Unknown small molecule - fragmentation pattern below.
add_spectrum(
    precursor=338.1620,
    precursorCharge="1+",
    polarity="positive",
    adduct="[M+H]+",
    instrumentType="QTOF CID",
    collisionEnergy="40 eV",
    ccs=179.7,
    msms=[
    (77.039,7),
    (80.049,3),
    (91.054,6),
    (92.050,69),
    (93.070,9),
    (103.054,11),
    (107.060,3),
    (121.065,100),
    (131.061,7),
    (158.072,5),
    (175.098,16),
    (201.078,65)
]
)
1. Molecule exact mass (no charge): 337.1539
2. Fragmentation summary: 201.078 C10H9N4O+; 121.065 C8H9O+; 92.050 C6H6N+
3. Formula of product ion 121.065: C8H9O+
4. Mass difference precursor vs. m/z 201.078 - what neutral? C8H11NO
5. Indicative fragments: 91.054 = benzyl/tropylium; 77.039 = phenyl
6. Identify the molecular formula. C18H19N5O2
7. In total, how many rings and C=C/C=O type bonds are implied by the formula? 12
8. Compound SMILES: O=C(NCCc1ccccc1O)Nc1ccn(Cc2ccccn2)n1
